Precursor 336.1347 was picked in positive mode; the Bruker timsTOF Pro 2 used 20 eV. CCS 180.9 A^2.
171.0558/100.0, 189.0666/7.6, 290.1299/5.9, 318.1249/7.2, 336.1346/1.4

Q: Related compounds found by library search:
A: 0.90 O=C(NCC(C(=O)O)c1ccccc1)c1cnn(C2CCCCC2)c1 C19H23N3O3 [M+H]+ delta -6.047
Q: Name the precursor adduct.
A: [M+H]+
Q: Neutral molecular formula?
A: C19H17N3O3
Q: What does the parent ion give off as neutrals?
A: H2O (water) to 318.1249, CH2O2 (formic acid (or H2O + CO)) to 290.1299
Q: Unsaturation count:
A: 13
Q: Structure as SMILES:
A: c1cc(-n2cccn2)ccc1C(=O)NCC(C(=O)O)c1ccccc1
